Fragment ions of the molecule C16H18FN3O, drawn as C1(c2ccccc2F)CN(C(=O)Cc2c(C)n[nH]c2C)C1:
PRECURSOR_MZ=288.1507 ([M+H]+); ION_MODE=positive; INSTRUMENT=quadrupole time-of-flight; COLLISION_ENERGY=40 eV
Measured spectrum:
strong: 109.077
medium: 109.046 [C7H6F+], 166.098 [C8H12N3O+], 137.072 [C7H9N2O+]
weak: 68.050 [C4H6N+], 152.088 [C9H11FN+]
Collision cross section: 176.4
